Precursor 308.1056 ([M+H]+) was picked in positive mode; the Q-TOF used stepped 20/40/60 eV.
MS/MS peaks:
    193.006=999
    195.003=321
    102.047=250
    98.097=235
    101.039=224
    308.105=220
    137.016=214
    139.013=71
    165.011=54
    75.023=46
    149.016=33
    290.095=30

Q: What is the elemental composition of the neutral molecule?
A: C16H18ClNO3
Q: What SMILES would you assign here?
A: Cc1c(C(=O)N2CC(C)OC(C)C2)oc2c(Cl)cccc12
